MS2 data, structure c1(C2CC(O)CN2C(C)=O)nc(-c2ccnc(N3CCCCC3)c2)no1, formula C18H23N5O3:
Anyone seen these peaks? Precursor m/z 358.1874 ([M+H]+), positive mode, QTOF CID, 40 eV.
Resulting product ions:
68.0499,3 / 86.0602,4 / 112.0398,2 / 129.0664,23 / 132.0561,11 / 186.1029,8 / 188.1188,100 / 231.1242,6 / 358.1881,15
CCS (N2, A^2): 193.7
